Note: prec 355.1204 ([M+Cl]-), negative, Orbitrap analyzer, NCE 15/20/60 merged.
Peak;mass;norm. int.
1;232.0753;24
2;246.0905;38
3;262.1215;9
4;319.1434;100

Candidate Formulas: C13H17FN8O (+0.2 ppm), C9H22F2N4O6 (+0.8 ppm), C12H21F5N2O2 (-4.1 ppm), C20H20N2O2 (-4.6 ppm); 17 CHNOPSFCl formulas within 5 ppm
Formula: C20H20N2O2
Fragments: 319.1434 C20H19N2O2-, 246.0905 C17H12NO-, 232.0753 C16H10NO-
Smiles: COc1cccc(-c2[nH]c3ccccc3c2C2CCC(=O)N2C)c1
